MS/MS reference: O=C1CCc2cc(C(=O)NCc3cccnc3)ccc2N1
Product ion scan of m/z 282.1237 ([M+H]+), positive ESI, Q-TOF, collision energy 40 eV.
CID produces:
strong (>30%): 174.0558 [C10H8NO2+]
medium (5-30%): 146.0609 [C9H8NO+] 118.0655 [C8H8N+]
weak (<5%): 92.0498 [C6H6N+] 264.1142 [C16H14N3O+] 91.0548 [C7H7+] 109.0767 [C6H9N2+]
Collision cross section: 177.4
